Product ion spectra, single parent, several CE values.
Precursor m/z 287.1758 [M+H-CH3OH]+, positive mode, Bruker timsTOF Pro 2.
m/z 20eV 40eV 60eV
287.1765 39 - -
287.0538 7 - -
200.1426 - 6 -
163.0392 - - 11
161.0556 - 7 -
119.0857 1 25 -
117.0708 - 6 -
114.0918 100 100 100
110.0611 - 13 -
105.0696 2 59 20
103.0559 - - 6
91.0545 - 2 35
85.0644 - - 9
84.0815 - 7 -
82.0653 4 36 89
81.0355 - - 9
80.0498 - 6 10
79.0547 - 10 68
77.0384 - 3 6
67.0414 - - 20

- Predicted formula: C18H26N2O3
- Write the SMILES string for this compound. CNC(=O)C1(COC)CCCN1C(=O)CCc1ccccc1C
